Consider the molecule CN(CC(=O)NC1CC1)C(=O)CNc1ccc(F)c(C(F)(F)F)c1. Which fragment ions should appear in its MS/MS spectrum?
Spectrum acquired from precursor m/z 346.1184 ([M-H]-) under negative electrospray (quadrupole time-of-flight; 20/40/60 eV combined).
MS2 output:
intense (>30%):
163.017 [C7H3F4-]	178.029 [C7H4F4N-]	275.082 [C12H11F4N2O-]	289.060 [C12H9F4N2O2-]	346.119 [C15H16F4N3O2-]
moderate (5-30%):
127.088 [C6H11N2O-]	190.027 [C8H4F4N-]	192.044 [C8H6F4N-]	218.022	218.061	263.081 [C11H11F4N2O-]
faint (<5%):
143.011 [C7H2F3-]
CCS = 176.2
